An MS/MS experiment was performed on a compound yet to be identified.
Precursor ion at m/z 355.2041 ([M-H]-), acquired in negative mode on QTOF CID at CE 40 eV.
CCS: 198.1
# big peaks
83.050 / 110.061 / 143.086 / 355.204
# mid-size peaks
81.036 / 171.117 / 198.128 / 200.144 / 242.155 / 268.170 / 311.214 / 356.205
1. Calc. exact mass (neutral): 356.2100
2. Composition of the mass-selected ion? C21H27N2O3-
3. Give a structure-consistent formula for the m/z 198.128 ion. C14H16N-
4. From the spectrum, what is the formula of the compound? C21H28N2O3
5. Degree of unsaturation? 9
6. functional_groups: carboxylic acid, amide, secondary amine, benzene ring, piperidine
7. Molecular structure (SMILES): O=C(O)C1CCC(C(=O)N2CCC3(CCc4ccccc4C3)CC2)CN1
